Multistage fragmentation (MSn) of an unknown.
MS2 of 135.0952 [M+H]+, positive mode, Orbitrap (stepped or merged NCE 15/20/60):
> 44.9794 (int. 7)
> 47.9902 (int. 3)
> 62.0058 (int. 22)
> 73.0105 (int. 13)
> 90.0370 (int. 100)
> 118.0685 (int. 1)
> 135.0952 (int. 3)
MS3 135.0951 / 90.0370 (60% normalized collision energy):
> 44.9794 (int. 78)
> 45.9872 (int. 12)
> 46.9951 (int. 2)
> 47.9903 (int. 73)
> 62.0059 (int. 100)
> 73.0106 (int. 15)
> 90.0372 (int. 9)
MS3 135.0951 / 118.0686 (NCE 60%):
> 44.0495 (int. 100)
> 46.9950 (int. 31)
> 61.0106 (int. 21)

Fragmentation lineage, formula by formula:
C5H15N2S+, minus C2H7N gives C3H8NS+
C5H15N2S+, minus H3N gives C5H12NS+
Formula:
C5H14N2S
Class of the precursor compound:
Organic nitrogen compounds > Organonitrogen compounds > Amines
Give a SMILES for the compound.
NCCCNCCS
